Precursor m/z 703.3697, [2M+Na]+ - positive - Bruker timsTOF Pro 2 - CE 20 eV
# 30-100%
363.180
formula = C19H24N4O2
precursor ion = C38H48N8NaO4+
fragments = 363.180 C19H24N4NaO2+
